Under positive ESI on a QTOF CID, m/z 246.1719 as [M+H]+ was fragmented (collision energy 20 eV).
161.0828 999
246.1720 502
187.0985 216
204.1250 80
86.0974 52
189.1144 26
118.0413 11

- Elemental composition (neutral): C13H19N5
- Peak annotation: 204.1250 C10H14N5+, 187.0985 C10H11N4+, 161.0828 C8H9N4+, 86.0974 C5H12N+
- Substructures: tertiary amine; nitrile; piperazine; pyrimidine
- Assigned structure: N1(c2cc(C#N)nc(C)n2)CCN(C(C)C)CC1
